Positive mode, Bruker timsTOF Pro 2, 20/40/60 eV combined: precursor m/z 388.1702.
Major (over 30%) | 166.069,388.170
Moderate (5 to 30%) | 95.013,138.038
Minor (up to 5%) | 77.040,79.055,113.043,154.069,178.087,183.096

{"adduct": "[M+H]+", "formula": "C20H25N3O3S", "smiles": "O=C(NCCc1nc2c(s1)CCCC2)C1CCN(C(=O)c2ccoc2)CC1", "name": "1-(furan-3-carbonyl)-N-[2-(4,5,6,7-tetrahydro-1,3-benzothiazol-2-yl)ethyl]piperidine-4-carboxamide"}
